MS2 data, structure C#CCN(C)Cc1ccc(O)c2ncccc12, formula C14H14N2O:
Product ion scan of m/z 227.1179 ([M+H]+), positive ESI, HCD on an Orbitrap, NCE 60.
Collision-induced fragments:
> 30 %: 158.0602; 160.0759
5–30 %: 130.0652; 117.0572; 145.0523; 115.0541; 68.0493; 132.0807; 142.0652; 103.0541; 159.0681; 96.0442; 95.0490
≤ 5 %: 146.0601; 141.0574; 128.0495
